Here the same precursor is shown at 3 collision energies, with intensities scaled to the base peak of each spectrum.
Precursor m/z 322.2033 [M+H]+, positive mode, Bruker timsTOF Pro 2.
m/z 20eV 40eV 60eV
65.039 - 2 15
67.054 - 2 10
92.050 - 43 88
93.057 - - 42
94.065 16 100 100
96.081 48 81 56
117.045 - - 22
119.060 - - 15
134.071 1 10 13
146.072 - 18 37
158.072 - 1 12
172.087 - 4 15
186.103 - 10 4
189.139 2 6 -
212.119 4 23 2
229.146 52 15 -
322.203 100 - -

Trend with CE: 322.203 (C19H24N5+) dominant early, 94.065 (C6H8N+) dominant late.
{"fragments": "229.146 C13H17N4+, 212.119 C13H14N3+, 172.087 C10H10N3+, 158.072 C9H8N3+, 146.072 C8H8N3+, 134.071 C7H8N3+, 119.060 C7H7N2+, 117.045 C7H5N2+", "formula": "C19H23N5", "name": "4-methyl-2-[({1-[(pyridin-3-yl)methyl]piperidin-3-yl}methyl)amino]pyridine-3-carbonitrile", "smiles": "Cc1ccnc(NCC2CCCN(Cc3cccnc3)C2)c1C#N"}
